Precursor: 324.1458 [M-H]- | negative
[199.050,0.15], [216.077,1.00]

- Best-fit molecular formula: C17H19N5O2
- Top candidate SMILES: Cc1n[nH]c(C)c1CNC(=O)CCc1nc(=O)c2ccccc2[nH]1
- Instrument: Orbitrap ID-X
- Energy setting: NCE 30%
